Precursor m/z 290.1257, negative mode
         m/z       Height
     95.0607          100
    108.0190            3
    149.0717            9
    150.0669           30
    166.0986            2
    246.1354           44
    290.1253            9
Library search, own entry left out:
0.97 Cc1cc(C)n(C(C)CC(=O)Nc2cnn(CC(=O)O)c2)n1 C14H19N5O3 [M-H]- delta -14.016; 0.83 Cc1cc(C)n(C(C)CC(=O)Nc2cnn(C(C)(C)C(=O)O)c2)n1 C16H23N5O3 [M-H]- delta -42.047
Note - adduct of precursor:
[M-H]-
Neutral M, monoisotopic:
291.1331
Assigned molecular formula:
C13H17N5O3
Write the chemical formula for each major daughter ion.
246.1354 C12H16N5O-, 150.0669 C7H8N3O-, 149.0717 C8H9N2O-, 95.0607 C5H7N2-
Predicted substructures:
carboxylic acid; amide; pyrazole
Deduced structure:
Cc1cc(C)n(CCC(=O)Nc2cnn(CC(=O)O)c2)n1
Can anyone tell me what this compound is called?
2-{4-[3-(3,5-dimethyl-1H-pyrazol-1-yl)propanamido]-1H-pyrazol-1-yl}acetic acid
Instrument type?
Bruker timsTOF Pro 2
Which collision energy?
20/40/60 eV combined
CCS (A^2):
181.2
